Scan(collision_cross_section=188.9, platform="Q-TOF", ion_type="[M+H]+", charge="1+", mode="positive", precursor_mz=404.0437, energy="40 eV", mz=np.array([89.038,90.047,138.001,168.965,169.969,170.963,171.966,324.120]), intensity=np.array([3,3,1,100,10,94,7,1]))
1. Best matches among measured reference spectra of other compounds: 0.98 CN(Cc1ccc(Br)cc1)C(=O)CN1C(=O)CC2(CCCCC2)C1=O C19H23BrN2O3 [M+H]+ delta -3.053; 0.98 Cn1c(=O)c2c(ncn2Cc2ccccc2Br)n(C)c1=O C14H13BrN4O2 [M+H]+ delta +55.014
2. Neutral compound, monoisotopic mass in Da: 403.0354
3. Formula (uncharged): C18H18BrN3OS
4. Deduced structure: CC(C)(C#N)CNC(=O)c1cccnc1SCc1ccc(Br)cc1
5. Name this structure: 2-{[(4-bromophenyl)methyl]sulfanyl}-N-(2-cyano-2,2-dimethylethyl)pyridine-3-carboxamide
